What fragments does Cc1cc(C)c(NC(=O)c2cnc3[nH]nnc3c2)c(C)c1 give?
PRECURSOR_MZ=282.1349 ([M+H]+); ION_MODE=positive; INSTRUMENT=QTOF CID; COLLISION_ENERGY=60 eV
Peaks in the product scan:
106.0661;1.00 119.0249;0.97 120.0816;0.83[C8H10N+] 91.0300;0.83 121.0892;0.56[C8H11N+] 91.0552;0.50 134.0972;0.39[C9H12N+] 115.0549;0.25[C9H7+]
CCS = 168.8
